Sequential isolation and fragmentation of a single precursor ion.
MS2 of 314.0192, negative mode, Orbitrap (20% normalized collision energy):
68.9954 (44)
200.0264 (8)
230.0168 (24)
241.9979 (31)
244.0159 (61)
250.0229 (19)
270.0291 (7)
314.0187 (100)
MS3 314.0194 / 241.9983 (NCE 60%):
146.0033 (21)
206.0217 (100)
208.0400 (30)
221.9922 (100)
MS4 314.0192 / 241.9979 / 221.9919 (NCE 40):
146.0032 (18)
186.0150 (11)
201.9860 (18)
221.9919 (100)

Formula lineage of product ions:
C14H8ClF3NO2-, minus C3H4O2 gives C11H4ClF3N-, minus FH gives C11H3ClF2N-
adduct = [M-H]-
formula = C14H9ClF3NO2
class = Organoheterocyclic compounds / Benzoxazines
smiles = C(#CC1CC1)C1(C(F)(F)F)OC(=O)Nc2ccc(Cl)cc21
name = efavirenz
